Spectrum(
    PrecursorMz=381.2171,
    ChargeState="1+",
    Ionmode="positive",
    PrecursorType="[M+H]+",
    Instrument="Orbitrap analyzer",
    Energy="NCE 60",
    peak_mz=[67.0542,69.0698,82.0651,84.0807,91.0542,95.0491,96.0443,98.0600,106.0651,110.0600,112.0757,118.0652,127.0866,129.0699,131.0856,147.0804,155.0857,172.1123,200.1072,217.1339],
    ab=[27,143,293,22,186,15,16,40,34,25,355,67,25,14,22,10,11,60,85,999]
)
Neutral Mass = 380.2100
Precursor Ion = C23H29N2O3+
Fragments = 217.1339 C13H17N2O+; 200.1072 C13H14NO+; 172.1123 C12H14N+; 118.0652 C8H8N+; 112.0757 C6H10NO+; 91.0542 C7H7+; 82.0651 C5H8N+; 69.0698 C5H9+
Formula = C23H28N2O3
Groups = amide, benzene ring, piperidine
Smiles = CC(C)c1cccc(OC(C(=O)N2CCC(C(N)=O)CC2)c2ccccc2)c1
